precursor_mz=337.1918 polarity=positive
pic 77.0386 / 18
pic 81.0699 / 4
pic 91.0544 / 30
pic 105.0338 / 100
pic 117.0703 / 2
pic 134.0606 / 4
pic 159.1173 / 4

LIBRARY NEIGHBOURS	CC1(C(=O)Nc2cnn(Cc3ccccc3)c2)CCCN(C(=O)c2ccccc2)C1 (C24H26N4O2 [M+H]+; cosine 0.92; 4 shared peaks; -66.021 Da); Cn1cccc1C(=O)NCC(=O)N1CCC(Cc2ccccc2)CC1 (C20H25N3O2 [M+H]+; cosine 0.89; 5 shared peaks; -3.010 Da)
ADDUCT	[M+H]+
NEUTRAL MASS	336.1838
CANDIDATE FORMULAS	C21H24N2O2 (+2.2 ppm), C15H26F2N2O4 (-4.6 ppm), C10H24N8O5 (-7.3 ppm), C14H29FN4S2 (+8.2 ppm); 32 CHNOPSFCl formulas within 10 ppm
FORMULA	C21H24N2O2
DIAGNOSTIC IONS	105.0338 = benzoyl; 91.0544 = benzyl/tropylium; 77.0386 = phenyl
SMILES	O=C(CNC(=O)c1ccccc1)NC1CCC(c2ccccc2)CC1
INSTRUMENT	Bruker timsTOF Pro 2
COLLISION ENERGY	40 eV
CCS	194.1
